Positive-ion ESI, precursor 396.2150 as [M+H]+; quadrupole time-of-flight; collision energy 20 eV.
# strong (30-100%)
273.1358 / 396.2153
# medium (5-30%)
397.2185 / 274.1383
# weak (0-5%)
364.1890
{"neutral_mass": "395.2070", "formula": "C20H25N7O2", "precursor_ion": "C20H26N7O2+", "fragments": "273.1358 C14H17N4O2+", "smiles": "COC1(c2nc(-c3ccccn3)no2)CCN(Cc2nnc(C)n2C2CC2)CC1"}
